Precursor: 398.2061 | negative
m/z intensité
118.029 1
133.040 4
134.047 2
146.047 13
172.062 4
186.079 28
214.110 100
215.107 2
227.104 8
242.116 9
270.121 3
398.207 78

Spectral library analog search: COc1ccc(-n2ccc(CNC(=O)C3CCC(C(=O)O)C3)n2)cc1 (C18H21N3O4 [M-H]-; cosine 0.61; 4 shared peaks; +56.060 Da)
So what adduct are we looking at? [M-H]-
So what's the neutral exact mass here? 399.2131
Candidate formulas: C18H25N9O2 (+0.6 ppm), C15H29ClF3N7 (+2.2 ppm), C12H27F2N9O4 (-5.1 ppm), C14H31ClFN7O3 (-6.8 ppm), C17H32F3N3O2S (-8.4 ppm); 62 CHNOPSFCl formulas within 10 ppm
Molecular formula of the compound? C18H25N9O2
MS2 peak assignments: 270.121 C11H12N9-; 214.110 C11H12N5-; 186.079 C9H8N5-; 172.062 C8H6N5-; 146.047 C6H4N5-
What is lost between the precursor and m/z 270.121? C7H12O2
Notable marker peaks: 134.047 = deprotonated adenine
SMILES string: OCC1(Cn2cnc3c(N4CCCC(c5nnn[nH]5)C4)ncnc32)CCOCC1
MS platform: Bruker timsTOF Pro 2
CE: 40 eV
Collision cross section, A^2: 188.8
